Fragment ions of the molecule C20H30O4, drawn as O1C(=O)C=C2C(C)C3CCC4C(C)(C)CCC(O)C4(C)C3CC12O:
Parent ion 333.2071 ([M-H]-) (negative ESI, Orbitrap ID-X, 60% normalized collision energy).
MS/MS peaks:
287.200/100% 289.216/45% 272.177/43% 133.065/36% 149.097/25% 256.182/22% 304.166/19% 123.081/15% 134.073/11% 135.081/11% 137.097/10% 165.128/9% 121.066/9% 288.171/9% 120.058/7%
